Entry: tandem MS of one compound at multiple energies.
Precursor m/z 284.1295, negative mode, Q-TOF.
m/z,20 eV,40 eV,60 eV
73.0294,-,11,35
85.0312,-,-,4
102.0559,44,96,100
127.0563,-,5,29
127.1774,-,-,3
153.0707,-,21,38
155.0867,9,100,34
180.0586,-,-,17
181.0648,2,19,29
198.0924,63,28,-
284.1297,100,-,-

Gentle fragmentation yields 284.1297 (C17H18NO3-) as the main ion, while stronger fragmentation makes 102.0559 (C4H8NO2-) the main ion.
{"adduct": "[M-H]-", "fragments": "198.0924 C13H12NO-, 181.0648 C13H9O-, 180.0586 C13H8O-, 155.0867 C12H11-, 153.0707 C12H9-, 127.0563 C10H7-, 102.0559 C4H8NO2-, 73.0294 C3H5O2-", "formula": "C17H19NO3", "smiles": "CC(CNC(=O)CCc1ccc2ccccc2c1)C(=O)O"}
